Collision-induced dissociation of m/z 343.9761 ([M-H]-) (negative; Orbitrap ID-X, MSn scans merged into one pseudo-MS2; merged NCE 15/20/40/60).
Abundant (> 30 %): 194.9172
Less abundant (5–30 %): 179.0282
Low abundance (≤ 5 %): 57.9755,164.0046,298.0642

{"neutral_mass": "344.9839", "fragments": "194.9172 C6H2Cl3O-", "formula": "C13H10Cl3N3O2", "rdbe": "9", "class": "Benzenoids > Phenol ethers", "groups": "amide; benzene ring; aryl chloride", "smiles": "O=C(COc1c(Cl)cc(Cl)cc1Cl)NN=Cc1ccc[nH]1"}
